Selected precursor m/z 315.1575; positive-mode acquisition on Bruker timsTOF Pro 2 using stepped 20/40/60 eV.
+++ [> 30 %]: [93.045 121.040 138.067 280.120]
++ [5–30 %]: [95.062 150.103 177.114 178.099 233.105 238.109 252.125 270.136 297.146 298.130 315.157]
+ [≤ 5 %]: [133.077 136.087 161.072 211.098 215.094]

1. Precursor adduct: [M+H]+
2. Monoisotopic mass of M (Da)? 314.1491
3. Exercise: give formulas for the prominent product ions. 280.120 C15H14N5O+, 138.067 C6H8N3O+, 93.045 C5H5N2+
4. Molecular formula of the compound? C15H18N6O2
5. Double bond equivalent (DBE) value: 10
6. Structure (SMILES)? Cn1nccc1C1NC(=O)CCC1NC(=O)c1cccc(N)n1
